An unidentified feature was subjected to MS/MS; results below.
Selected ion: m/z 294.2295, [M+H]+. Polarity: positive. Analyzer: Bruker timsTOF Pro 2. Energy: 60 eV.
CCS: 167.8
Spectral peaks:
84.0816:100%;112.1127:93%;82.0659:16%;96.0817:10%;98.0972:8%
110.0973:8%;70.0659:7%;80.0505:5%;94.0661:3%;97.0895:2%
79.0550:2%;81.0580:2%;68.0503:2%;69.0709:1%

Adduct [M+H]+ -> M = 294.2295 - 1.0073 = 293.2222 Da
Candidates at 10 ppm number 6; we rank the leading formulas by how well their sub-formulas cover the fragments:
C15H27N5O +2.3 ppm, 100%
C12H28FN5O2 -1.6 ppm, 86%
C13H32N3O2P -3.4 ppm, 82%
C12H31N5OS -9.2 ppm, 82%
Note: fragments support C15H27N5O best. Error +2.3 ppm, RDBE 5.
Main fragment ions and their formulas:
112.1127 C7H14N+, loss of C8H14N4O
110.0973 C7H12N+, loss of C8H16N4O
98.0972 C6H12N+, loss of C9H16N4O
96.0817 C6H10N+, loss of C9H18N4O
84.0816 C5H10N+, loss of C10H18N4O; tetrahydropyridinium (piperidine type)
82.0659 C5H8N+, loss of C10H20N4O
70.0659 C4H8N+, loss of C11H20N4O; pyrrolinium (proline/pyrrolidine immonium)
Verdict: (1-{1-[2-(1-methylpyrrolidin-2-yl)ethyl]piperidin-3-yl}-1H-1,2,3-triazol-4-yl)methanol, formula C15H27N5O, SMILES CN1CCCC1CCN1CCCC(n2cc(CO)nn2)C1.
